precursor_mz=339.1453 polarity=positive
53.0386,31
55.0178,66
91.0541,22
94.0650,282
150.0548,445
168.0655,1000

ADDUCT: [M+H]+
CANDIDATE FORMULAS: C17H26Cl2F2 (+0.2 ppm), C18H18N4O3 (+0.4 ppm), C12H24Cl2N6O (-2.5 ppm); 28 CHNOPSFCl formulas within 5 ppm
FORMULA: C18H18N4O3
PRECURSOR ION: C18H19N4O3+
FRAGMENTS: 150.0548 C8H8NO2+, 94.0650 C6H8N+, 55.0178 C3H3O+
NAME: EiM08-38895
SMILES: O=C(NCCc1nc(-c2ccccc2)no1)c1c(C)cc(C)[nH]c1=O
INSTRUMENT: Orbitrap ID-X
COLLISION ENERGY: 60% (normalized)
